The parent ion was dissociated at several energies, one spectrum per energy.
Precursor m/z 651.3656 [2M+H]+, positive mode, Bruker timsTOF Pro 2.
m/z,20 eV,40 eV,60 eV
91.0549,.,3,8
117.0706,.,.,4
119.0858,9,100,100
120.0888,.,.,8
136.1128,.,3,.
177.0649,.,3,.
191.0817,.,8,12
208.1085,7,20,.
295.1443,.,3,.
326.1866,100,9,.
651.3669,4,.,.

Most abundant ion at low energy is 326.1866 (C19H24N3O2+); at high energy it is 119.0858 (C9H11+).
{"fragments": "326.1866 C19H24N3O2+; 208.1085 C10H14N3O2+; 191.0817 C10H11N2O2+; 119.0858 C9H11+", "formula": "C19H23N3O2", "smiles": "CCc1ccc(CNC(=O)NCc2cccc(C(=O)NC)c2)cc1"}
